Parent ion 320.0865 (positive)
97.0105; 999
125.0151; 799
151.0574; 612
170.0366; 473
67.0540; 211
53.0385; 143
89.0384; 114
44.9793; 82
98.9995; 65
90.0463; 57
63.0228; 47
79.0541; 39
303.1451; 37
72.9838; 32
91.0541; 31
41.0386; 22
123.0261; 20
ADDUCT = [M+H]+
CANDIDATE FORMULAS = C13H8F3N7 (-0.3 ppm), C9H22ClN3O3S2 (+0.4 ppm), C17H18ClNOS (-1.7 ppm), C14H13N3O6 (-3.8 ppm), C12H12F3N3O4 (+3.9 ppm); 31 CHNOPSFCl formulas within 5 ppm
FORMULA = C17H18ClNOS
GROUPS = amide, benzene ring, thiophene, aryl chloride
SMILES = O=C(Cc1ccccc1Cl)NC1(c2cccs2)CCCC1
INSTRUMENT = Orbitrap ID-X, MSn scans merged into one pseudo-MS2
COLLISION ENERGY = NCE 20/30/40/60 merged
